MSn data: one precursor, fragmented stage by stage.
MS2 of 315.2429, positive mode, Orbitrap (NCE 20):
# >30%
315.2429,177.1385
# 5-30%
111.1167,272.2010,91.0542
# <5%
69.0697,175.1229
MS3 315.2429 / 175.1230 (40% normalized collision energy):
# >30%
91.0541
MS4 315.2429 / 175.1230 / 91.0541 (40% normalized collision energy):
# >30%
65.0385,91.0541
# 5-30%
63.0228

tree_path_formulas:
C20H31N2O+, minus C9H16O gives C11H15N2+, minus C4H8N2 gives C7H7+
Which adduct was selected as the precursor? [M+H]+. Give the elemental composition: C20H30N2O. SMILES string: CCC1CCC(C(=O)N2CCN(Cc3ccccc3)CC2)CC1.
